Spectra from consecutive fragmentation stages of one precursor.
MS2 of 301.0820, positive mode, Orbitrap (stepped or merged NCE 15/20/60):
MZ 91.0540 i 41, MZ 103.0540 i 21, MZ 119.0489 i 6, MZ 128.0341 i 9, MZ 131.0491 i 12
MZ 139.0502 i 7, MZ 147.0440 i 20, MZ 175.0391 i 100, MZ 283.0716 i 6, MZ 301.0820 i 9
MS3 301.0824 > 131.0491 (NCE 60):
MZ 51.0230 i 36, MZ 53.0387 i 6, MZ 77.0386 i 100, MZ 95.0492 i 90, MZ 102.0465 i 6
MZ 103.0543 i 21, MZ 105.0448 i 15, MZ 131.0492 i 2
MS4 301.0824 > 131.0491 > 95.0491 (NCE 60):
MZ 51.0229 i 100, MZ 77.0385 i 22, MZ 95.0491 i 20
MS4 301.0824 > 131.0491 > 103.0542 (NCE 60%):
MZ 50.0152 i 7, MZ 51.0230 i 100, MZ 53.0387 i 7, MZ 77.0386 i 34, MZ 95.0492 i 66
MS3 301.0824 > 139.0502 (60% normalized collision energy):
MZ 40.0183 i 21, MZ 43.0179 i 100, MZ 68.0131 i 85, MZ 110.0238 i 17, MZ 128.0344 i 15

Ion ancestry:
C15H13N2O5+ -(C6H6N2O4)-> C9H7O+ -(C3)-> C6H7O+
C15H13N2O5+ -(C6H6N2O4)-> C9H7O+ -(CO)-> C8H7+
C15H13N2O5+ -(C9H6O3)-> C6H7N2O2+
Adduct: [M+H]+
Formula: C15H12N2O5
Smiles: Cc1ocnc1C(=O)NCc1c(C(=O)O)oc2ccccc12
